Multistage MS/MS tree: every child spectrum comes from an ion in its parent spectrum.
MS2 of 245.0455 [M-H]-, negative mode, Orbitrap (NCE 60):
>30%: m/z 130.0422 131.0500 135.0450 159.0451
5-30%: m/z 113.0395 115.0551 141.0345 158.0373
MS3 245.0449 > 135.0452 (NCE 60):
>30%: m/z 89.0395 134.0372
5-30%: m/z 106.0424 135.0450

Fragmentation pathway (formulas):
C13H9O5- -(C5H2O3)-> C8H7O2-
1. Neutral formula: C13H10O5
2. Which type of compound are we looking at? Phenols / Benzenediols
3. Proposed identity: hispidin
4. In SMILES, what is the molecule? O=c1cc(O)cc(C=Cc2ccc(O)c(O)c2)o1
